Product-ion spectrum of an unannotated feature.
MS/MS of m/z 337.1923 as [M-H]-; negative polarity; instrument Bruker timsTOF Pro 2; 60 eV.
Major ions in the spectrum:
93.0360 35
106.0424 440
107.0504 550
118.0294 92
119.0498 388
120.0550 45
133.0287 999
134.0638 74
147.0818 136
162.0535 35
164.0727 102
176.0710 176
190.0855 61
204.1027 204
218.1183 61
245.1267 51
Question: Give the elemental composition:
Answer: C21H26N2O2
Question: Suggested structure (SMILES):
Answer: CN(CC1CCN(Cc2ccccc2)C1)C(=O)Cc1cccc(O)c1
